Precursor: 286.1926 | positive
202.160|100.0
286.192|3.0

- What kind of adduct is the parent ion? [M+H]+
- Provide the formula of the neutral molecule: C17H23N3O
- What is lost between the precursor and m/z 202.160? C3H4N2O
- Which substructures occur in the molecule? tertiary amine; benzene ring
- SMILES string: C(c1nc(C)no1)N1CCCC(C)(c2ccccc2)CC1
- MS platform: Bruker timsTOF Pro 2
- Collision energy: 20 eV
